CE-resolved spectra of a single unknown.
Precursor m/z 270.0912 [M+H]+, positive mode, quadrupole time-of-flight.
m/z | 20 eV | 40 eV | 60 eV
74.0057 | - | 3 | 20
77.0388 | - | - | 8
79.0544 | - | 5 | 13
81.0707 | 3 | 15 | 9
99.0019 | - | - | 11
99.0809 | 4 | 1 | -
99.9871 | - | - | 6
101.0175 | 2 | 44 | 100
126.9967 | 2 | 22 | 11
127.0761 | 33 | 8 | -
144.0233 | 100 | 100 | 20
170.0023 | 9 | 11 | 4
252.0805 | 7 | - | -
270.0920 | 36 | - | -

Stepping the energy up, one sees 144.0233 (C4H6N3OS+) lose its lead to 101.0175 (C3H5N2S+).
Formula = C11H15N3O3S
Smiles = CC1CC(C(=O)Nc2ncc(C(N)=O)s2)CCO1
